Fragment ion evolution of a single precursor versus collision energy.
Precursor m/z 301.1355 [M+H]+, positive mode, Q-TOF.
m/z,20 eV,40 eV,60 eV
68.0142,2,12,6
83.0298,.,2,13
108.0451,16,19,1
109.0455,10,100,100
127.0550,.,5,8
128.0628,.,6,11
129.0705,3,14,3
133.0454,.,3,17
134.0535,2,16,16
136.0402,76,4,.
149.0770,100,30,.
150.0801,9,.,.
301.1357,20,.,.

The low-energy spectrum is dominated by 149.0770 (C10H10F+), the high-energy spectrum by 109.0455 (C7H6F+).
1. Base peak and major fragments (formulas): 149.0770 C10H10F+, 136.0402 C7H6NO2+, 134.0535 C9H7F+, 133.0454 C9H6F+, 109.0455 C7H6F+
2. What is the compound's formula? C17H17FN2O2
3. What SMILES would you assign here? O=C(NC1CC(c2ccccc2F)C1)c1conc1C1CC1
